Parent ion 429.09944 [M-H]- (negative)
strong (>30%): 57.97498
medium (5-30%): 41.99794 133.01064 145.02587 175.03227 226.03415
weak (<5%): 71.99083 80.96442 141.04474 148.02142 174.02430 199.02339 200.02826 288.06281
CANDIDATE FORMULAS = C14H21ClF2N4O7 (+0.1 ppm), C15H20Cl2F4N6 (+1.1 ppm), C19H20ClN6O2P (-1.6 ppm), C21H17F3N4OS (-1.9 ppm); 141 CHNOPSFCl formulas within 5 ppm
FORMULA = C21H17F3N4OS
PRECURSOR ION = C21H16F3N4OS-
FRAGMENTS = 41.99794 CNO-
DIAGNOSTIC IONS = 41.99794 = cyanate
SMILES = CCc1nn2c(CNC(=O)c3ccc(C(F)(F)F)cc3)c(-c3ccccc3)nc2s1
NAME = N-({2-ETHYL-6-PHENYLIMIDAZO[2,1-B][1,3,4]THIADIAZOL-5-YL}METHYL)-4-(TRIFLUOROMETHYL)BENZAMIDE
INSTRUMENT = Orbitrap ID-X
COLLISION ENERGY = 60% (normalized)
